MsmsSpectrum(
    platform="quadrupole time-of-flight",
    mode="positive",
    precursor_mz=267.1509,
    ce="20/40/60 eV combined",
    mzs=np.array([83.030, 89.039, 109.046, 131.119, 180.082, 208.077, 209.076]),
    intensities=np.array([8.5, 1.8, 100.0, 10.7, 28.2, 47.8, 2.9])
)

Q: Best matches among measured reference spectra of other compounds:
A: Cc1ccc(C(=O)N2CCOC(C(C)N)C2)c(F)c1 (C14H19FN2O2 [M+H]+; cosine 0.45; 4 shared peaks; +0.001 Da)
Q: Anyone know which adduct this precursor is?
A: [M+H]+
Q: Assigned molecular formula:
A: C14H19FN2O2
Q: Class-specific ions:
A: 109.046 = fluorobenzyl
Q: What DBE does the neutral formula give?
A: 6
Q: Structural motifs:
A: amide, benzene ring, aryl fluoride
Q: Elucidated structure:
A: CC(C)NC(=O)CN(C)C(=O)Cc1ccc(F)cc1
